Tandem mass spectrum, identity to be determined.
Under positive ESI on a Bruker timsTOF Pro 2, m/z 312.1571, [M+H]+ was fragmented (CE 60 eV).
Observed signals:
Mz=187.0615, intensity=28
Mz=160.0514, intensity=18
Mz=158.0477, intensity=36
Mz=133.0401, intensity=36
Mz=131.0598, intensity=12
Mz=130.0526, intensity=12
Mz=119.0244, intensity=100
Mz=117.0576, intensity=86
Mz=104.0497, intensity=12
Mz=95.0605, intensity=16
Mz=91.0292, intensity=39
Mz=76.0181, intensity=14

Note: [M+H]+ assumed; M = 312.1571 - 1.0073 = 311.1498 Da.
Note: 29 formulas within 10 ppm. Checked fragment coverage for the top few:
C15H17N7O +1.2 ppm, 100%
C12H18FN7O2 -2.5 ppm, 93%
C13H22N5O2P -4.1 ppm, 93%
C12H21N7OS -9.7 ppm, 93%
C15H22FN3OS +9.8 ppm, 93%
With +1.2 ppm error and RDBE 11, C15H17N7O fits the fragments better than the alternatives.
Can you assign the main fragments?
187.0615 C9H7N4O+, loss of C6H11N3
160.0514 C8H6N3O+, loss of C7H12N4
133.0401 C7H5N2O+, loss of C8H13N5
119.0244 C6H3N2O+, loss of C9H15N5
91.0292 C5H3N2+, loss of C10H15N5O
Substructure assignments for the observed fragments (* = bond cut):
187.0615 *C(=O)Nc1ccc(-n2cccn2)nc1
160.0514 *CN(C)C(=O)Nc1ccc(*)nc1
119.0244 *C(=O)Nc1ccc(*)nc1
91.0292 *Nc1ccc(*)nc1
Note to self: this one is CN(Cc1cnn(C)c1)C(=O)Nc1ccc(-n2cccn2)nc1, C15H17N7O.
